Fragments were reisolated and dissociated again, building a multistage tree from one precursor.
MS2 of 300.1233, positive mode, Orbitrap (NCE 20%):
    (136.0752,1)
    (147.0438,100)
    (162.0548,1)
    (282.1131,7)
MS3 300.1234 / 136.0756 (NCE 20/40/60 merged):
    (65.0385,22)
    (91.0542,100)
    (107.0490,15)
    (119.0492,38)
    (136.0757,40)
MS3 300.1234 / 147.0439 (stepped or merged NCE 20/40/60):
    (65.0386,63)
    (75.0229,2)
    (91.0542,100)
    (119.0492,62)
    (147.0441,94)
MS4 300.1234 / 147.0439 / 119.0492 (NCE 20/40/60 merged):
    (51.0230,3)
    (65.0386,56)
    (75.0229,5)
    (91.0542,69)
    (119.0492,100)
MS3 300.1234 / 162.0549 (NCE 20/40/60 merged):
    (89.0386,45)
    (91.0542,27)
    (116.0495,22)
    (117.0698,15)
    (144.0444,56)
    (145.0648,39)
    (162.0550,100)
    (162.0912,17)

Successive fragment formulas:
C17H18NO4+, minus C9H8O3 gives C8H10NO+
C17H18NO4+, minus C8H11NO2 gives C9H7O2+, minus CO gives C8H7O+
C17H18NO4+, minus C8H10O2 gives C9H8NO2+
ADDUCT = [M+H]+
FORMULA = C17H17NO4
CLASS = Phenylpropanoids and polyketides > Cinnamic acids and derivatives > Hydroxycinnamic acids and derivatives
NAME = N-trans-p-Coumaroyloctopamine
SMILES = O=C(C=Cc1ccc(O)cc1)NCC(O)c1ccc(O)cc1
MAIN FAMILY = Solanaceae
